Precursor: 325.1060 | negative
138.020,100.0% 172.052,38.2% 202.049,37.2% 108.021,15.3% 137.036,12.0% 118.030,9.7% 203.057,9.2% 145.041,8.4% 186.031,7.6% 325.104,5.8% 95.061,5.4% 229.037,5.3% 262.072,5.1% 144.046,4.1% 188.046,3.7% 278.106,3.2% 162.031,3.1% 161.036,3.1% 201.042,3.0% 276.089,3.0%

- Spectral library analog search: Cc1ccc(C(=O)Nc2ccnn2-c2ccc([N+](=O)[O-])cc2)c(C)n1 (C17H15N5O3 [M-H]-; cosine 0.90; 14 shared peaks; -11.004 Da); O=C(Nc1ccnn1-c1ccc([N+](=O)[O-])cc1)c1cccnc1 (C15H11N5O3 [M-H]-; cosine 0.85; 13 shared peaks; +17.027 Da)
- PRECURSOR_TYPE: [M-H]-
- Formula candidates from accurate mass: C10H17F3N6OS (-1.2 ppm), C15H14N6O3 (+1.7 ppm), C7H15F5N6O3 (+2.1 ppm); 63 CHNOPSFCl formulas within 10 ppm
- what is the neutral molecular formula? C15H14N6O3
- Notes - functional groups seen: amide; nitro; benzene ring; pyrazole
- Give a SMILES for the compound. Cc1c(C(=O)Nc2ccnn2-c2ccc([N+](=O)[O-])cc2)cnn1C
- Instrument: Bruker timsTOF Pro 2
- Collision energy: 40 eV
- Collision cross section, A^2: 176.6
